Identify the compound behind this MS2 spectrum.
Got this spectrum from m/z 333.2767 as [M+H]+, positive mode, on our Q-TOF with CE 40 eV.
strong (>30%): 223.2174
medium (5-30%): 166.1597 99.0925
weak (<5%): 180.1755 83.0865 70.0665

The [M+H]+ assignment implies a neutral mass of 333.2767 - 1.0073 = 332.2694 Da.
Q: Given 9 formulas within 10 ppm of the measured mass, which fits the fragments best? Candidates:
C15H33FN6O -1.7 ppm, 100%
C18H32N6 +1.7 ppm, 100%
C15H36N6S -8.4 ppm, 100%
C18H37FN2S +9.9 ppm, 100%
Equal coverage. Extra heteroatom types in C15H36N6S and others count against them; C18H32N6 stands (+1.7 ppm, RDBE 6).
Explaining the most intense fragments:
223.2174 C14H27N2+, loss of C4H6N4
166.1597 C11H20N+, loss of C7H13N5
99.0925 C5H11N2+, loss of C13H22N4
Fragment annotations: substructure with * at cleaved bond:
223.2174 *CN1CCN(C2CCC(C(C)C)CC2)CC1
99.0925 *CN1CCN(*)CC1
Compound: CC(C)C1CCC(N2CCN(Cc3nnnn3C3CC3)CC2)CC1; Formula: C18H32N6
